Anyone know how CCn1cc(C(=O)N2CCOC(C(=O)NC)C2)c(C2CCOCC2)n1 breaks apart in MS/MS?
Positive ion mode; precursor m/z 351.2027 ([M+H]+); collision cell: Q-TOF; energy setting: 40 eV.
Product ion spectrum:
strong (> 30 %): 161.108 163.087 179.119
medium (5–30 %): 106.065 133.076 135.092 137.071 151.087 151.123 165.103 189.103 207.114
CCS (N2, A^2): 184.3
